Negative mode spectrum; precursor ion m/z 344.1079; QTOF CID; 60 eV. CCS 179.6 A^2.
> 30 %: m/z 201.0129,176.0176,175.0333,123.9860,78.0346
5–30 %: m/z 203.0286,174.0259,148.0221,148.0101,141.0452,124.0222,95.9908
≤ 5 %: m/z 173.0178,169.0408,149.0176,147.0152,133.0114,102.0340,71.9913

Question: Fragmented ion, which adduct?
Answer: [M-H]-
Question: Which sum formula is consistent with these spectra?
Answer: C17H19N3O3S
Question: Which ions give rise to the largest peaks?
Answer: 201.0129 C10H5N2OS-; 176.0176 C9H6NOS-; 175.0333 C9H7N2S-; 123.9860 C5H2NOS-; 78.0346 C5H4N-
Question: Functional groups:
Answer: amide; alcohol; pyridine; thiophene
Question: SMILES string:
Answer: O=C(Nc1ccsc1C(=O)NC1CCCCC1O)c1ccncc1
Question: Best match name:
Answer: N-(2-{[(1S,2S)-2-hydroxycyclohexyl]carbamoyl}thiophen-3-yl)pyridine-4-carboxamide
